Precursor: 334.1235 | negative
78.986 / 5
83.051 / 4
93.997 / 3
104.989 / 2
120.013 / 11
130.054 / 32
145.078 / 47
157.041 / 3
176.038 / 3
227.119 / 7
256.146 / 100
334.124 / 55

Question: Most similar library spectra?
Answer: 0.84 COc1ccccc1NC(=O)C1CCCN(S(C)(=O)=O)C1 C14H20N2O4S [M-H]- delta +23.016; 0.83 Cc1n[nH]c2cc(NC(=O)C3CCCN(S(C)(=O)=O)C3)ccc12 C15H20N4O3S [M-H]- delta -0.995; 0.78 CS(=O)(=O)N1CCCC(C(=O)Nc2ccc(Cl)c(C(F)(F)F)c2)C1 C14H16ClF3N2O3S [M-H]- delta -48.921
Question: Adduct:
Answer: [M-H]-
Question: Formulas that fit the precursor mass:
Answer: C16H21N3O3S (+1.2 ppm), C14H18FN7S (-6.2 ppm), C8H17F4N7O3 (-6.3 ppm); 57 CHNOPSFCl formulas within 10 ppm
Question: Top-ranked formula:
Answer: C16H21N3O3S
Question: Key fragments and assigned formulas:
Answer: 256.146 C15H18N3O-; 227.119 C14H15N2O-; 157.041 C9H5N2O-; 145.078 C9H9N2-; 130.054 C8H6N2-; 120.013 C3H6NO2S-; 83.051 C5H7O-; 78.986 CH3O2S-
Question: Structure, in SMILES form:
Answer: Cn1ccc2ccc(NC(=O)C3CCCN(S(C)(=O)=O)C3)cc21
Question: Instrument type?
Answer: Bruker timsTOF Pro 2
Question: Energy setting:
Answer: stepped 20/40/60 eV
Question: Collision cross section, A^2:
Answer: 181.2
